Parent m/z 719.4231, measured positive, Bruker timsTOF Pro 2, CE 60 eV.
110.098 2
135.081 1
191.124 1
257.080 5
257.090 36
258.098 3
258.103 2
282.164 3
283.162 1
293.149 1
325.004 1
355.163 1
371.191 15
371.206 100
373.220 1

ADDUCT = [2M+Na]+
FORMULA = C18H28N4O3
FRAGMENTS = 371.206 C18H28N4NaO3+; 257.090 C12H14N2NaO3+
SMILES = COc1ccccc1CCNC(=O)CNC(=O)NC1CCC(N)CC1
